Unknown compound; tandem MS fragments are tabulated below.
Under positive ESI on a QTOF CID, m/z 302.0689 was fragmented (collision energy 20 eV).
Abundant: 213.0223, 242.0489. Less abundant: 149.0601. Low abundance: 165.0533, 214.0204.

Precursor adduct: [M+H]+
Composition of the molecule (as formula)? C12H15NO6S
Output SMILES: O=C(O)CCNS(=O)(=O)c1ccc2c(c1)OCCCO2
Substance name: 3-(3,4-dihydro-2H-1,5-benzodioxepine-7-sulfonamido)propanoic acid
